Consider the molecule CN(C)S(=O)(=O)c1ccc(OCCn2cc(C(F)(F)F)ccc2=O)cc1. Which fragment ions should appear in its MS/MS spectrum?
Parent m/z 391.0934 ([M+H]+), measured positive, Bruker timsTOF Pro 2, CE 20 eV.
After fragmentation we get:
190.048 100
371.088 16
391.093 11
Collision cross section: 176.1
